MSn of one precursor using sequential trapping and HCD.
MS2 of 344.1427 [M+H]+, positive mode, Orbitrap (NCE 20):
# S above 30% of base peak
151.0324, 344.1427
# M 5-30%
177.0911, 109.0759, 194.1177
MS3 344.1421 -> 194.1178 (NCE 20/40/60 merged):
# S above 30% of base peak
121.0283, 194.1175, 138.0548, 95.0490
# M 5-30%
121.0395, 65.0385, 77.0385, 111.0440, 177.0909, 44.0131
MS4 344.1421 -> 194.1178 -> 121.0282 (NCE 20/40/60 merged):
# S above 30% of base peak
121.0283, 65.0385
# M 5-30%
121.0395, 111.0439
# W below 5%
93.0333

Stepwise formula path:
C18H22N3O2S+ -(C7H6N2S)-> C11H16NO2+ -(C4H11N)-> C7H5O2+
Question: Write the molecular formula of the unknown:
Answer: C18H21N3O2S
Question: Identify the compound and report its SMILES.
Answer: C(C)(C)COc1ccc(C(=O)NC(=S)NCc2cccnc2)cc1
Question: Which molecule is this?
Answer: N-(4-isobutoxybenzoyl)-N'-(3-pyridinylmethyl)thiourea
